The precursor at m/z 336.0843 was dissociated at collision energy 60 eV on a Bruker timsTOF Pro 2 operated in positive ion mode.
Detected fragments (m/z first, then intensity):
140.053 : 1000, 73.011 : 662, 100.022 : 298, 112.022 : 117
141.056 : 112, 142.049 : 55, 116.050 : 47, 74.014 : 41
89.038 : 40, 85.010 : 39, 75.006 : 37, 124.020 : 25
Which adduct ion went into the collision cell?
[M+H]+
What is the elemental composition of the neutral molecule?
C15H17N3O2S2
Canonical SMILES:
Cc1cnc(C(C)(C)NS(=O)(=O)Cc2cccc(C#N)c2)s1
Compound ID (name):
1-(3-cyanophenyl)-N-[2-(5-methyl-1,3-thiazol-2-yl)propan-2-yl]methanesulfonamide
